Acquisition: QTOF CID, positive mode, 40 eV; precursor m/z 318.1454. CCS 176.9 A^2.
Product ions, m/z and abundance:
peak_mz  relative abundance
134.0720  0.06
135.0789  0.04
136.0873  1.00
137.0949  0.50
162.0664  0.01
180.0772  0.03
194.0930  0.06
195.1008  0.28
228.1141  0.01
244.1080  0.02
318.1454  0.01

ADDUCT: [M+H]+
CANDIDATE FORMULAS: C16H19N3O4 (+1.8 ppm), C9H16F5N7 (-1.9 ppm), C12H26F2NO2PS (-2.7 ppm), C10H20N7O3P (+5.0 ppm), C9H24FN5O2S2 (+8.1 ppm); 41 CHNOPSFCl formulas within 10 ppm
FORMULA: C16H19N3O4
FRAGMENTS: 194.0930 C9H12N3O2+, 136.0873 C7H10N3+, 134.0720 C7H8N3+
GROUPS: ester; methoxy; benzene ring
SMILES: COC(=O)C1CCc2nnc(COc3ccc(OC)cc3)n2C1
NAME: methyl 3-[(4-methoxyphenoxy)methyl]-5H,6H,7H,8H-[1,2,4]triazolo[4,3-a]pyridine-6-carboxylate
